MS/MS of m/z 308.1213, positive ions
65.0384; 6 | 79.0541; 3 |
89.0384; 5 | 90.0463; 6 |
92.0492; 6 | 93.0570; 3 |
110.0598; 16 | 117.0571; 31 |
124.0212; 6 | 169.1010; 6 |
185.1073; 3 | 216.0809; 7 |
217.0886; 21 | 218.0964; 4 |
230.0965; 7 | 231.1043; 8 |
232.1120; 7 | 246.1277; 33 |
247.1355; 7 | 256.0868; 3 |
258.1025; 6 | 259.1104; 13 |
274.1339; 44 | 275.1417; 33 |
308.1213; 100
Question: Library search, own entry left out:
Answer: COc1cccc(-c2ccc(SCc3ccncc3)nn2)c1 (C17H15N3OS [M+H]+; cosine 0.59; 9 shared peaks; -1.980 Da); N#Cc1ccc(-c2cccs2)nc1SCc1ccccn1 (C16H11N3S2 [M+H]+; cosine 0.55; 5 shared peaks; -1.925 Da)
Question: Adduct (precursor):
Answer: [M+H]+
Question: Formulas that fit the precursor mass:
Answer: C10H18F5N3S (-0.4 ppm), C18H17N3S (-1.0 ppm), C12H16F3N3O3 (-1.1 ppm), C12H19ClF5N (+4.6 ppm); 19 CHNOPSFCl formulas within 5 ppm
Question: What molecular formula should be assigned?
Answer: C18H17N3S
Question: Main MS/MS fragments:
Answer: 124.0212 C6H6NS+; 93.0570 C6H7N+; 92.0492 C6H6N+; 90.0463 C7H6+; 89.0384 C7H5+
Question: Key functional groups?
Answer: thioether, benzene ring, pyridine
Question: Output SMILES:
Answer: CCc1ccc(-c2ccc(SCc3ccccn3)nn2)cc1
Question: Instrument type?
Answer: Orbitrap ID-X, MSn scans merged into one pseudo-MS2
Question: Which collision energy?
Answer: stepped or merged NCE 20/40/45/60
